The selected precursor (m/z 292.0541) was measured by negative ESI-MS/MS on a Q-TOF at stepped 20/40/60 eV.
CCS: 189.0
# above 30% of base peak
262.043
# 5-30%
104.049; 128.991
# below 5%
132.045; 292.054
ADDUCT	[M-H]-
FORMULA	C15H13ClFNO2
SMILES	c1cc(C(=O)NC(CO)c2ccccc2)cc(Cl)c1F
NAME	3-chloro-4-fluoro-N-[(1R)-2-hydroxy-1-phenylethyl]benzamide
